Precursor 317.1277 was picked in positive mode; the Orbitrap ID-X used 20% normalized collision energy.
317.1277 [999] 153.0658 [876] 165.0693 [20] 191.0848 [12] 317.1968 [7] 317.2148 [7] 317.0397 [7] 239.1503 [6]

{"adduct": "[M+H]+", "candidate_formulas": "C12H20N4O4S (-0.3 ppm), C10H14F2N8O2 (-1.1 ppm), C11H24O8S (+3.9 ppm), C9H21FN4O5S (-3.9 ppm); 25 CHNOPSFCl formulas within 5 ppm", "formula": "C12H20N4O4S", "precursor_ion": "C12H21N4O4S+", "fragments": "153.0658 C7H9N2O2+", "smiles": "Cc1cc(C(=O)NCCN2CCN(S(C)(=O)=O)CC2)no1"}
